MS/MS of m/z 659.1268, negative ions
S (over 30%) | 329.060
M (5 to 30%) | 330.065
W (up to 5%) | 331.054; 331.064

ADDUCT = [2M-H]-
FORMULA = C16H14N2O4S
INSTRUMENT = Bruker timsTOF Pro 2
COLLISION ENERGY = 20 eV
CCS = 238.7
